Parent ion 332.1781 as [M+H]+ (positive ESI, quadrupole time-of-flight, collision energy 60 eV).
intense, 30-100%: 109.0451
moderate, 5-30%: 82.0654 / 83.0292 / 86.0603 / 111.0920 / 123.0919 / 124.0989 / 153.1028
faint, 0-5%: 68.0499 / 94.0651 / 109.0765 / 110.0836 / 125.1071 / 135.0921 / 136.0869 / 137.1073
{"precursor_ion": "C18H23FN3O2+", "formula": "C18H22FN3O2", "groups": "amide, benzene ring, morpholine, pyrazole, aryl fluoride", "smiles": "Cc1nn(C)c(C)c1C1COCCN1C(=O)Cc1ccc(F)cc1", "name": "2-(4-fluorophenyl)-1-[3-(1,3,5-trimethyl-1H-pyrazol-4-yl)morpholin-4-yl]ethan-1-one"}
